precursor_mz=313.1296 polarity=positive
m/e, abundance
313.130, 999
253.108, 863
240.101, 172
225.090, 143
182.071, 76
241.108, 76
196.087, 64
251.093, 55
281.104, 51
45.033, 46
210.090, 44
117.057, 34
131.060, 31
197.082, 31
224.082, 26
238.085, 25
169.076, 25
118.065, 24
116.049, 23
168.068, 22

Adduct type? [M+H]+
Candidate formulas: C16H16N4O3 (+0.3 ppm), C8H17F5N4O3 (+0.8 ppm), C12H21FO8 (+0.9 ppm); 21 CHNOPSFCl formulas within 5 ppm
Elemental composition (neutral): C16H16N4O3
Product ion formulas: 253.108 C14H13N4O+; 251.093 C14H11N4O+; 241.108 C13H13N4O+; 196.087 C12H10N3+; 182.071 C11H8N3+
Substructure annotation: amide; methoxy; benzene ring; imidazole
Q: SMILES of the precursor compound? COCC(=O)Nc1ccc(-c2cn3nc(OC)ccc3n2)cc1
Which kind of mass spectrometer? Orbitrap ID-X, MSn scans merged into one pseudo-MS2
CE: stepped or merged NCE 20/40/45/60
